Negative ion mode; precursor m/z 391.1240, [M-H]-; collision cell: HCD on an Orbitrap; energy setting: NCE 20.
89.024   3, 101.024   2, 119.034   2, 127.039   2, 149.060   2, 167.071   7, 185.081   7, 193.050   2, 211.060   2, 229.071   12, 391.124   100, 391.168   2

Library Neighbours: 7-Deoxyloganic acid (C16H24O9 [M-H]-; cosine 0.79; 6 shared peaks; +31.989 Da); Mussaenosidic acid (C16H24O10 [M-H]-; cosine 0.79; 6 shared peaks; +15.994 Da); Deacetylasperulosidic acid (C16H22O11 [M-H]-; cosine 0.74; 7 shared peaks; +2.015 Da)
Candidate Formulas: C16H23F2N2O5P (0.0 ppm), C17H23ClF2N2O4 (-0.4 ppm), C15H26Cl2N6S (-1.0 ppm), C16H24O11 (-1.5 ppm), C12H27Cl2FN6OS (-3.9 ppm); 76 CHNOPSFCl formulas within 5 ppm
Formula: C16H24O11
Neutral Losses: C6H10O5 (an anhydrohexose) to 229.071
Rdbe: 5
Class: Lipids and lipid-like molecules > Prenol lipids
Np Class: Terpenoids > Monoterpenoids
Smiles: CC1(O)CC(O)C2C(C(=O)O)=COC(OC3OC(CO)C(O)C(O)C3O)C21
Name: Shanzhiside
Reported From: Gardenia jasminoides, Barleria lupulina, Phlomoides hamosa and others
